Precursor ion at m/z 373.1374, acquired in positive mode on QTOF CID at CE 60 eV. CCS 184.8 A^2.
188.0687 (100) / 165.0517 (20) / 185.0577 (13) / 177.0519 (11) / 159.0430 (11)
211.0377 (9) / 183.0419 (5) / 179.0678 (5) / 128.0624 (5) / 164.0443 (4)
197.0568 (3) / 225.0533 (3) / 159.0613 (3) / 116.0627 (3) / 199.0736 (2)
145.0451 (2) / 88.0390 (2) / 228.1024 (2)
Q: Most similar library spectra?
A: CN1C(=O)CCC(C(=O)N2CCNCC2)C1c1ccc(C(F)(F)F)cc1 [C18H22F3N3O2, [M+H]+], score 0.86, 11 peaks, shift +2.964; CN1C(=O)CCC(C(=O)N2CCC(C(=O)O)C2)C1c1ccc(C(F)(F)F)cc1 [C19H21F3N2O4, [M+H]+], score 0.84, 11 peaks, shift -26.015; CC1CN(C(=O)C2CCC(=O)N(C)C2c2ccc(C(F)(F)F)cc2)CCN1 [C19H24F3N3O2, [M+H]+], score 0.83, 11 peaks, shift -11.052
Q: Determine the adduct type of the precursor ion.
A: [M+H]+
Q: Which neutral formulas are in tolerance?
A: C17H19F3N2O4 (+1.2 ppm), C13H21N6O5P (-2.6 ppm), C22H25ClOS (-3.6 ppm), C14H20N4O8 (+5.4 ppm); 111 CHNOPSFCl formulas within 10 ppm
Q: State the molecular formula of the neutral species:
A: C17H19F3N2O4
Q: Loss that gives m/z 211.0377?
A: C6H14N2O3
Q: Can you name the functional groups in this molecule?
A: carboxylic acid, amide, lactam, benzene ring, trifluoromethyl
Q: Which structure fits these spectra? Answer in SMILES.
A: CN(CC(=O)O)C(=O)C1CCC(=O)N(C)C1c1ccc(C(F)(F)F)cc1
Q: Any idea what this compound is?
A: 2-(N-methyl-1-{1-methyl-6-oxo-2-[4-(trifluoromethyl)phenyl]piperidin-3-yl}formamido)acetic acid
